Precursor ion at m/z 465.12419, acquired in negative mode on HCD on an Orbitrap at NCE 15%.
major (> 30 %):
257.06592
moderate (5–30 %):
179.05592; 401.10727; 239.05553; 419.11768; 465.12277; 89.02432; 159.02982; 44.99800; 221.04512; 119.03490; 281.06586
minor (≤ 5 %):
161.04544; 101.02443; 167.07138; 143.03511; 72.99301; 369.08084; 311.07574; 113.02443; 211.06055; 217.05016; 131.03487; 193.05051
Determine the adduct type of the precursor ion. [M+HCOO]-
Determine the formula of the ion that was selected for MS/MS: C18H25O14-
The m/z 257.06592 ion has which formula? C11H13O7-
State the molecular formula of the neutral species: C17H24O12
What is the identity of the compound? Sesamoside
Candidate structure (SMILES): COC(=O)C1=COC(OC2OC(CO)C(O)C(O)C2O)C2C3(C)OC3C(O)C12O
Which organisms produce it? Sesamum angolense, Phlomoides tuberosa and 4 more
